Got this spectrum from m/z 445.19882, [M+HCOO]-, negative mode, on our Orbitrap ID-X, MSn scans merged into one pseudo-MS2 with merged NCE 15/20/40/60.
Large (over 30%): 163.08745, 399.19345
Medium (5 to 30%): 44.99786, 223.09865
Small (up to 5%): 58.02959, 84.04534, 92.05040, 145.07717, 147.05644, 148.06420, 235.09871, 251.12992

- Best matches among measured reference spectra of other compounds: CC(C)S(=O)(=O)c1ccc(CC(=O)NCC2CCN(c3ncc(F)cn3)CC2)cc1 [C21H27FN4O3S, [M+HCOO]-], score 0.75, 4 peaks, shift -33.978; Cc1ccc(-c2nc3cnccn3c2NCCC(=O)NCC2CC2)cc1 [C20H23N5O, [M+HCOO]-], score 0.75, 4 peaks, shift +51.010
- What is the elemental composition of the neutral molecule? C23H24N6O
- Annotated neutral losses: CH2O2 (formic acid from the adduct) to 399.19345
- Total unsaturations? 15
- Any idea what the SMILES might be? Cc1ccc(-c2nc3cnccn3c2NCCC(=O)NC(C)c2ccccn2)cc1
